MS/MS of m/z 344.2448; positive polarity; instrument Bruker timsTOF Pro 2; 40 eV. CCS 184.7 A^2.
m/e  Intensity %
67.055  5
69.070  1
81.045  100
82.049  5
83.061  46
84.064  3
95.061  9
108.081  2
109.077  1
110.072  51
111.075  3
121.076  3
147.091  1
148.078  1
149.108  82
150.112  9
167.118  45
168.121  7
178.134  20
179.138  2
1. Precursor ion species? [M+H]+
2. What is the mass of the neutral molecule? 343.2372
3. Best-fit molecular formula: C19H29N5O
4. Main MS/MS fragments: 149.108 C9H13N2+, 110.072 C5H8N3+, 81.045 C4H5N2+
5. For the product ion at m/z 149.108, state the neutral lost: C10H17N3O
6. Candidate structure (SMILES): Cn1cc(C2OCCCC2CNCc2ccnn2C2CCCC2)cn1
